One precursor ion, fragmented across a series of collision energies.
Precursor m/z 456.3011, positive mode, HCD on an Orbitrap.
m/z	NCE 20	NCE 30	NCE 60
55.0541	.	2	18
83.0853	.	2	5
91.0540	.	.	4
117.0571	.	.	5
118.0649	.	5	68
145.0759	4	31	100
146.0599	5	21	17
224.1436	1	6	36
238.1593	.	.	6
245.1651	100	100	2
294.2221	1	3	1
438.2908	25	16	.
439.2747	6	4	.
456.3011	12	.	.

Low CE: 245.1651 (C15H21N2O+) most intense. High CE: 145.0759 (C9H9N2+) most intense.
adduct: [M+H]+
formula: C30H37N3O
smiles: CCCc1ccc(-c2ccc(N(CC(N)C(C)CC)C(=O)C3CC3c3ccccn3)cc2)cc1
name: (1R,2R)-2-PCCA
